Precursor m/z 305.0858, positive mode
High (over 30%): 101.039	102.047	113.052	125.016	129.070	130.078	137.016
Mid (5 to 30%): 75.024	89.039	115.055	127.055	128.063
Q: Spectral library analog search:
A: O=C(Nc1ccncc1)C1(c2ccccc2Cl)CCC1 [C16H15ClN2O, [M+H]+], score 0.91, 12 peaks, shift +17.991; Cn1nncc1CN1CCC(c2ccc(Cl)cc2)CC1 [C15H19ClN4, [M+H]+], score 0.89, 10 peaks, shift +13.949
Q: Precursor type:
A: [M+H]+
Q: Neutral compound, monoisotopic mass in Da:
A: 304.0779
Q: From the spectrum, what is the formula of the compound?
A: C16H14ClFN2O
Q: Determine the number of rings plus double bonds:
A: 10
Q: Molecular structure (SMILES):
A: O=C(Nc1ccncc1F)C1(c2ccc(Cl)cc2)CCC1
Q: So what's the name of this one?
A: 1-(4-chlorophenyl)-N-(3-fluoropyridin-4-yl)cyclobutane-1-carboxamide
Q: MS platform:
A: Bruker timsTOF Pro 2
Q: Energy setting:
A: 60 eV
Q: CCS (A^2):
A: 172.6
